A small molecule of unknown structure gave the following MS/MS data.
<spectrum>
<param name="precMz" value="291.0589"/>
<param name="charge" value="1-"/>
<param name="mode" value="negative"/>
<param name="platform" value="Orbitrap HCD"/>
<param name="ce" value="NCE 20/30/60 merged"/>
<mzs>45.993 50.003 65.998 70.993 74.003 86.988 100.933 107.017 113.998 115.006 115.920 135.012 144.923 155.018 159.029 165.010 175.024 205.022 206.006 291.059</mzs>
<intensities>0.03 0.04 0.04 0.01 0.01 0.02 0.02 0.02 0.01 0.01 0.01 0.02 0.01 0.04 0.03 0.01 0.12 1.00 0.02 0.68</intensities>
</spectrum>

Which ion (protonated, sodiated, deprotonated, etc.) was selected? [M-H]-. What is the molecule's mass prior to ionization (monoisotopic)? 292.0671. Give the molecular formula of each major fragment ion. 65.998 C3NO-; 50.003 C3N-; 45.993 NO2-. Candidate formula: C11H11F3N2O4. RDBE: 6. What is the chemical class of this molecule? Trifluoromethylbenzenes. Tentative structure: CC(C)(O)C(=O)Nc1ccc([N+](=O)[O-])c(C(F)(F)F)c1. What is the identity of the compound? Hydroxyflutamide.
